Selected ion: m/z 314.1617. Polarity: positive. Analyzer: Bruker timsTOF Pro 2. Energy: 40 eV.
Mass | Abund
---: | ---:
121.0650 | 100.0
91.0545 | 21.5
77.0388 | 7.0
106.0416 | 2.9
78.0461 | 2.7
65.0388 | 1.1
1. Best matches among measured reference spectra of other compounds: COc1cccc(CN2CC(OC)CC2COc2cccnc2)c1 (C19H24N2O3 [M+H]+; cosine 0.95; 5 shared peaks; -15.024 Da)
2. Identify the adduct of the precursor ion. [M+H]+
3. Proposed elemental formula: C16H19N5O2
4. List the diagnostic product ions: 91.0545 = benzyl/tropylium, 77.0388 = phenyl
5. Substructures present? methoxy, nitrile, urea, benzene ring, pyrazole
6. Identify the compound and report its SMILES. COc1cccc(CNC(=O)Nc2nn(C(C)C)cc2C#N)c1
